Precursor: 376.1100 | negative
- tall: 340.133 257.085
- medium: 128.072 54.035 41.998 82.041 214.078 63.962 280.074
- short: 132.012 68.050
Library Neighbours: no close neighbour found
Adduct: [M+Cl]-
Formula: C16H16FN7O
Fragments: 340.133 C16H15FN7O-; 257.085 C13H10FN4O-; 54.035 C3H4N-
Diagnostic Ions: 41.998 = cyanate
Groups: amide, benzene ring, aryl fluoride
Smiles: Cn1nncc1C(=O)NC1CCc2nnc(-c3ccc(F)cc3)n2C1
Instrument: Orbitrap ID-X, MSn scans merged into one pseudo-MS2
Collision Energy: merged NCE 15/20/40/60
